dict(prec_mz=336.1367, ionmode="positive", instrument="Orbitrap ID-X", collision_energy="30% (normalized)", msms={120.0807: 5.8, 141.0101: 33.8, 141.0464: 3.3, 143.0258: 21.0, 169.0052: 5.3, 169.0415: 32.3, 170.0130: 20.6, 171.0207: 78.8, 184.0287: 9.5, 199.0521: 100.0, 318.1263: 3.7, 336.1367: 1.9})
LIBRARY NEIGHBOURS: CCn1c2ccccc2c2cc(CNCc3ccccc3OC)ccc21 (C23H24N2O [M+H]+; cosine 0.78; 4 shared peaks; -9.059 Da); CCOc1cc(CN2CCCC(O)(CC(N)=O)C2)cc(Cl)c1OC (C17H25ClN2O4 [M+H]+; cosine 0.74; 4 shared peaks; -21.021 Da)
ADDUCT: [M+H]+
NEUTRAL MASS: 335.1288
CANDIDATE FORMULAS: C19H17F4N (-0.9 ppm), C18H22ClNO3 (+1.8 ppm), C9H18FN9O2S (+1.8 ppm), C17H22NO4P (+2.3 ppm), C13H23Cl2N5O (+4.3 ppm); 31 CHNOPSFCl formulas within 5 ppm
FORMULA: C18H22ClNO3
SMILES: CCOc1c(CNCC(O)c2ccccc2)cc(Cl)cc1OC
